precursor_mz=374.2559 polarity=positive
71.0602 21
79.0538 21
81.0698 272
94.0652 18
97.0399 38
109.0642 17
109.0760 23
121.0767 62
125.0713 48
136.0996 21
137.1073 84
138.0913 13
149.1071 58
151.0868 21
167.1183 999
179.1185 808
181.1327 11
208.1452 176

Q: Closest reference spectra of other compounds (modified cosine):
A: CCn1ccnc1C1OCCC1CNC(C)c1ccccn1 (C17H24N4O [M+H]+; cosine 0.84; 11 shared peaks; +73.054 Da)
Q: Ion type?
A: [M+H]+
Q: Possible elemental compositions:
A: C15H34F3N5S (-0.2 ppm), C11H33FN9O2P (+2.0 ppm), C20H31N5O2 (+2.3 ppm), C19H35NO6 (+5.9 ppm), C12H32FN7O5 (+10.0 ppm); 20 CHNOPSFCl formulas within 10 ppm
Q: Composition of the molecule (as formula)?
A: C20H31N5O2
Q: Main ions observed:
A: 208.1452 C11H18N3O+; 179.1185 C10H15N2O+; 167.1183 C9H15N2O+; 137.1073 C8H13N2+; 81.0698 C6H9+
Q: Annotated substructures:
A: secondary amine; pyrazole
Q: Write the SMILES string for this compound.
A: CCc1noc(C2CCC(NCC3CCOC3c3ccnn3CC)CC2)n1
Q: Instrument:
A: Bruker timsTOF Pro 2
Q: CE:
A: 40 eV
Q: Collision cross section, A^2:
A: 187.0
